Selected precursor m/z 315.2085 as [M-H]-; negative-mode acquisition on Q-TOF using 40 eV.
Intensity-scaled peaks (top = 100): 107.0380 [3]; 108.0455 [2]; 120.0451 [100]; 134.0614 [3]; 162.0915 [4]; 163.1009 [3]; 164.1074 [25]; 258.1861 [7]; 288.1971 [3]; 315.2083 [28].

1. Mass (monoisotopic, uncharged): 316.2151
2. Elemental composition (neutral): C19H28N2O2
3. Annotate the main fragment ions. 258.1861 C17H24NO-, 164.1074 C10H14NO-, 163.1009 C10H13NO-, 162.0915 C10H12NO-, 120.0451 C7H6NO-
4. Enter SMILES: CC(C)CN(CCCC1(C#N)CCOCC1)c1cccc(O)c1
5. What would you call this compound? 4-{3-[(3-hydroxyphenyl)(2-methylpropyl)amino]propyl}oxane-4-carbonitrile
